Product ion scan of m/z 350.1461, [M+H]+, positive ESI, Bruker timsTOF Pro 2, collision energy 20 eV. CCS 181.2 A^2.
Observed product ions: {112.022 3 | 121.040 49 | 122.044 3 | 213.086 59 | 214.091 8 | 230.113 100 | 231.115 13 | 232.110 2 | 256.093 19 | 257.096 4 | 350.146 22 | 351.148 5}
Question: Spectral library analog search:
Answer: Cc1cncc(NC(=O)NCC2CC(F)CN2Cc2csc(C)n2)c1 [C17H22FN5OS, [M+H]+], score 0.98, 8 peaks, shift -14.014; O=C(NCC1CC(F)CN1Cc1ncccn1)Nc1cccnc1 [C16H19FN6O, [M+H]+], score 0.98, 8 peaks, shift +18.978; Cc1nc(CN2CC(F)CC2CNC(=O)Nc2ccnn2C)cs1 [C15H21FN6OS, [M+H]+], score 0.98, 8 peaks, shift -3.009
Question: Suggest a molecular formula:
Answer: C16H20FN5OS
Question: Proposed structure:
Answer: Cc1nc(CN2CC(F)CC2CNC(=O)Nc2cccnc2)cs1
